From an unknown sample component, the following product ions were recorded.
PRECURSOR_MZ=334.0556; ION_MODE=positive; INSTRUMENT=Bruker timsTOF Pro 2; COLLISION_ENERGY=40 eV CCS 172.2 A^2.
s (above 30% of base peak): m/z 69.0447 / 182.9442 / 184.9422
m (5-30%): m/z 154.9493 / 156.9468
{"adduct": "[M+H]+", "formula": "C15H16BrN3O", "smiles": "O=C(NC1CCCC1n1ccnc1)c1ccc(Br)cc1"}
